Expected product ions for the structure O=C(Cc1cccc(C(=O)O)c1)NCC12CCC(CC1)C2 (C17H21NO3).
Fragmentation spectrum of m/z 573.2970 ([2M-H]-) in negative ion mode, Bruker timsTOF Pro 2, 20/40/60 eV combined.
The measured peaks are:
large [30-100%]: m/z 286.146 [C17H20NO3-]
medium [5-30%]: m/z 242.155 [C16H20NO-]
small [0-5%]: m/z 91.055 [C7H7-]; 135.045 [C8H7O2-]
